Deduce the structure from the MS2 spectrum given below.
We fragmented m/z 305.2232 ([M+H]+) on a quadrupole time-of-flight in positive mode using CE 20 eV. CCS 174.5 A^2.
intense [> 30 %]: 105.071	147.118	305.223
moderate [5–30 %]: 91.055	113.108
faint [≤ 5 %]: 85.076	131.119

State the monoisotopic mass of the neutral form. 304.2151. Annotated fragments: 147.118 C11H15+; 131.119 C6H15N2O+; 113.108 C6H13N2+. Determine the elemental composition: C18H28N2O2. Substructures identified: amide, alcohol, secondary amine, benzene ring, piperazine. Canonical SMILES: CCC(CC)(C(=O)N1CCNC(CCO)C1)c1ccccc1. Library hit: 2-ethyl-1-[3-(2-hydroxyethyl)piperazin-1-yl]-2-phenylbutan-1-one.
